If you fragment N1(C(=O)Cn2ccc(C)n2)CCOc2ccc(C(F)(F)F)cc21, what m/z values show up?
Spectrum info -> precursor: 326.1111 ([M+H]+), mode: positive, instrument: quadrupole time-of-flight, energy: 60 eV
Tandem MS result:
BIG PEAKS	95.061 [C5H7N2+]
MID-SIZE PEAKS	66.034 [C4H4N+]; 68.050 [C4H6N+]; 77.039 [C6H5+]; 78.034 [C5H4N+]; 79.054 [C6H7+]; 103.055 [C8H7+]; 105.070; 127.035 [C7H5F2+]; 147.068 [C9H9NO+]; 166.047 [C9H6F2N+]; 188.032 [C8H5F3NO+]
SMALL PEAKS	65.039 [C5H5+]; 91.054 [C7H7+]; 118.066 [C8H8N+]; 135.081; 146.061; 148.057; 168.026 [C8H4F2NO+]; 216.064 [C10H9F3NO+]
